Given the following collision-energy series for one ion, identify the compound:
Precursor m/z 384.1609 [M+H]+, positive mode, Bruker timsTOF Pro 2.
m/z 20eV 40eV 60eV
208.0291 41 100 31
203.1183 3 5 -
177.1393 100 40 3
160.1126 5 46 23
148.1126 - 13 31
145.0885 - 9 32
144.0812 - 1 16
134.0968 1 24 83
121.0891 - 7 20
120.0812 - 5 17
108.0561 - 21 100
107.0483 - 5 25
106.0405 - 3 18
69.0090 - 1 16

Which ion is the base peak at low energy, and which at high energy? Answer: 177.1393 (C11H17N2+) and 108.0561 (C5H6N3+), respectively.
Fragmentation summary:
208.0291 C7H6N5OS+, 177.1393 C11H17N2+, 160.1126 C11H14N+, 148.1126 C10H14N+, 145.0885 C10H11N+, 144.0812 C10H10N+, 134.0968 C9H12N+, 121.0891 C8H11N+
Empirical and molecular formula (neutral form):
C18H21N7OS
Compound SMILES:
Cc1[nH]ncc1-c1nnc(NC(=O)N2Cc3ccccc3N(C)CC2C)s1
